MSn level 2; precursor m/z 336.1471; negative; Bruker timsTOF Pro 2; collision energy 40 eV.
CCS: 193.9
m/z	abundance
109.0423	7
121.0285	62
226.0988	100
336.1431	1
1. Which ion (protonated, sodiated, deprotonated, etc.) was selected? [M-H]-
2. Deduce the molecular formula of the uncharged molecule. C18H19N5O2
3. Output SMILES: C(=O)(Nc1cc(CCc2ccccc2C)n[nH]1)c1ccc(=O)n(C)n1
4. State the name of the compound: 1-methyl-N-{3-[2-(2-methylphenyl)ethyl]-1H-pyrazol-5-yl}-6-oxo-1,6-dihydropyridazine-3-carboxamide
